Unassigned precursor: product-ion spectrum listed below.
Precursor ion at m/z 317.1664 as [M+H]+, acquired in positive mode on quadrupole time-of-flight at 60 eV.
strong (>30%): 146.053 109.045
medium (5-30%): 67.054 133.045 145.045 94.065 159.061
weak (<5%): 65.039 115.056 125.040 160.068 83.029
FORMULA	C18H21FN2O2
SMILES	N#CC1(C(=O)NCC2CCOC2c2ccc(F)cc2)CCCC1
